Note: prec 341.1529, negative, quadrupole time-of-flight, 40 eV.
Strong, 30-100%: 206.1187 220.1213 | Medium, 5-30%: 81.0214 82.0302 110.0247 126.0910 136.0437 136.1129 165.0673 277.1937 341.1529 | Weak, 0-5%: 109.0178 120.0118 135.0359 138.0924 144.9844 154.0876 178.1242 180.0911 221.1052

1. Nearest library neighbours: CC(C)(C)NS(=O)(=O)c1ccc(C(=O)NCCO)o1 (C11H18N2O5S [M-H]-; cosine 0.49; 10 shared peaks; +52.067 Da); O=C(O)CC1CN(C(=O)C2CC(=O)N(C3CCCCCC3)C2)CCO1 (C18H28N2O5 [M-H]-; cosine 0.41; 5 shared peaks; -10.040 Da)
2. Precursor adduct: [M-H]-
3. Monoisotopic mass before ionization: 342.1613
4. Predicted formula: C16H26N2O4S
5. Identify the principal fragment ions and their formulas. 206.1187 C12H16NO2-, 136.1129 C9H14N-, 136.0437 C4H10NO2S-, 126.0910 C7H12NO-, 110.0247 C5H4NO2-
6. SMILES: CC1CCCCC1NC(=O)c1ccc(S(=O)(=O)NC(C)(C)C)o1
